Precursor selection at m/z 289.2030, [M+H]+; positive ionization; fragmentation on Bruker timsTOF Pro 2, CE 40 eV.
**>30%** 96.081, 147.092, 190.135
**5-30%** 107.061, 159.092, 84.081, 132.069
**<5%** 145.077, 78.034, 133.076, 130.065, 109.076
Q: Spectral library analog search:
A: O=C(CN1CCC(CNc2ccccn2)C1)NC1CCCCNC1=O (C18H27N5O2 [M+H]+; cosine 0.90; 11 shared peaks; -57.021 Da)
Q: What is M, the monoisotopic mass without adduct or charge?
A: 288.1950
Q: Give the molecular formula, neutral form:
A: C16H24N4O
Q: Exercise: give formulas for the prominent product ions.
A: 190.135 C11H16N3+; 159.092 C10H11N2+; 147.092 C9H11N2+; 145.077 C9H9N2+; 132.069 C8H8N2+; 107.061 C6H7N2+; 96.081 C6H10N+; 84.081 C5H10N+
Q: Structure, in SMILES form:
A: CN(C(=O)CN1CCC(CNc2ccccn2)C1)C1CC1
